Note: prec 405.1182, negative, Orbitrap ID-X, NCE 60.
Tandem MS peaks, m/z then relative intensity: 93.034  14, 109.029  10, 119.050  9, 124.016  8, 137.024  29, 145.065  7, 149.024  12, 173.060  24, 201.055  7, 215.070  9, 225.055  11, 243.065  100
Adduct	[M-H]-
Formula	C20H22O9
Class	Stilbenes / Stilbene glycosides
Smiles	OCC1OC(Oc2c(O)cc(O)cc2C=Cc2ccc(O)cc2)C(O)C(O)C1O
Name	tetrahydroxyl diphenylethylene-2-o-glucoside
